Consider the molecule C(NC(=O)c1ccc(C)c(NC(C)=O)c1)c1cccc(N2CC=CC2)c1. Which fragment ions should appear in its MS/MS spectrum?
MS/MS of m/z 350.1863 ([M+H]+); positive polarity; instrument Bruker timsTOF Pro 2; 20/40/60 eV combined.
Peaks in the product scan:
80.0496|93
91.0545|138
115.0547|70
129.0699|78
143.0735|212
156.0814|199
157.0879|108
158.0971|999
176.0710|195
348.1705|75
350.1868|370
